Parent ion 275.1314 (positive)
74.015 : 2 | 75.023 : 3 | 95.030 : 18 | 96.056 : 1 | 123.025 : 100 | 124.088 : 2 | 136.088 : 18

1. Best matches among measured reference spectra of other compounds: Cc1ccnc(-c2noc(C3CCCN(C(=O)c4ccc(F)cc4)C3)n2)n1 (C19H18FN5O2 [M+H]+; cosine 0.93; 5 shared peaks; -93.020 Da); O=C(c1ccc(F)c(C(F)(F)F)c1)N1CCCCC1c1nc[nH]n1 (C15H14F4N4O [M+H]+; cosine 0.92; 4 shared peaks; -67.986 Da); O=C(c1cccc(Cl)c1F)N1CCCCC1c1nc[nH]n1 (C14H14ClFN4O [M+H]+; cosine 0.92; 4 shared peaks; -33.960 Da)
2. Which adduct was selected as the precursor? [M+H]+
3. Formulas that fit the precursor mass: C14H15FN4O (+4.1 ppm), C8H17F3N4O3 (-4.2 ppm), C10H20F2O6 (+4.8 ppm), C11H19FN4OS (-8.2 ppm), C17H14N4 (+8.3 ppm); 20 CHNOPSFCl formulas within 10 ppm
4. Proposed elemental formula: C14H15FN4O
5. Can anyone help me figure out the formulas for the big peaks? 123.025 C7H4FO+; 95.030 C6H4F+
6. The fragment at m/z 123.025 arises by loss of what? C7H12N4
7. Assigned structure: Cc1nnc(CNC(=O)c2ccccc2F)n1C1CC1
8. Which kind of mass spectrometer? Bruker timsTOF Pro 2
9. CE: 40 eV
10. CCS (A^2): 162.2
